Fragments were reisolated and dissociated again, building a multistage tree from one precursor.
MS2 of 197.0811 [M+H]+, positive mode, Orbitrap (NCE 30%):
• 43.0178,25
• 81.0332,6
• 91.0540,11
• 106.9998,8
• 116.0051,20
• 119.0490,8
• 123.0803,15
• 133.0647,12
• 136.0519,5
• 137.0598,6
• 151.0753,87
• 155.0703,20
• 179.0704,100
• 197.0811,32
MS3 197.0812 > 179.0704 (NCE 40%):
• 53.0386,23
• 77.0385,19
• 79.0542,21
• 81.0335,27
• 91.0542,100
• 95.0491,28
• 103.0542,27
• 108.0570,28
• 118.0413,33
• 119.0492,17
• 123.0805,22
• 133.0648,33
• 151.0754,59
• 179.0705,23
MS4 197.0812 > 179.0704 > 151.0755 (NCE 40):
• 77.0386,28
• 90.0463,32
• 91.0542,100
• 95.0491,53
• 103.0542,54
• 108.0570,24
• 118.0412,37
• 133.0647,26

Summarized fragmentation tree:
C10H13O4+ -(H2O)-> C10H11O3+ -(CO)-> C9H11O2+
- Give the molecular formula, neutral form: C10H12O4
- Chemical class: Organooxygen compounds / Carbonyl compounds
- Structure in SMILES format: COc1cc(O)c(C(C)=O)c(OC)c1
- Can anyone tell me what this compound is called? Xanthoxylin
